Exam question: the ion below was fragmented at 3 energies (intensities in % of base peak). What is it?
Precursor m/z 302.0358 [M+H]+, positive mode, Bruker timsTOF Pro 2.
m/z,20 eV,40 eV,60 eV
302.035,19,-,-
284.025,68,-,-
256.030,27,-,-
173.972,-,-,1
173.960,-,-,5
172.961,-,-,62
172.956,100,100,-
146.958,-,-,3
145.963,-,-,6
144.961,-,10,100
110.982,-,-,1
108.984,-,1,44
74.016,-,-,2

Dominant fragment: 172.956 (C7H3Cl2O+) at low energy, 144.961 (C6H3Cl2+) at high energy.
Annotated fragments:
284.025 C13H12Cl2NO2+, 256.030 C12H12Cl2NO+, 172.956 C7H3Cl2O+, 144.961 C6H3Cl2+, 108.984 C6H2Cl+
From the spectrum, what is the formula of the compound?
C13H13Cl2NO3
SMILES:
O=C(O)C1CCCN(C(=O)c2c(Cl)cccc2Cl)C1
